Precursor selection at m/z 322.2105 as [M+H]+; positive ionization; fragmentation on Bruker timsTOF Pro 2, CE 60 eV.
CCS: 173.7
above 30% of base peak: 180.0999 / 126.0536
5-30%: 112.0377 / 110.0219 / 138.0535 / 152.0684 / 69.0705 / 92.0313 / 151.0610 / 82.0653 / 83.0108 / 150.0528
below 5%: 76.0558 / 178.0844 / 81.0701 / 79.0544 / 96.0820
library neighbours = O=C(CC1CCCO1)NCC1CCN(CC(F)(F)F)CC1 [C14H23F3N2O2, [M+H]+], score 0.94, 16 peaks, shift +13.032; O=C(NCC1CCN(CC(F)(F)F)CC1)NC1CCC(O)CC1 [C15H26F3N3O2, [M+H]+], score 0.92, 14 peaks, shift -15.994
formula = C15H26F3N3O
fragments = 180.0999 C8H13F3N+, 152.0684 C6H9F3N+, 138.0535 C5H7F3N+, 126.0536 C4H7F3N+, 112.0377 C3H5F3N+, 110.0219 C3H3F3N+, 92.0313 C3H4F2N+, 69.0705 C5H9+
smiles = C1CC(CNC(=O)NCC2(C)CCC2)CCN1CC(F)(F)F
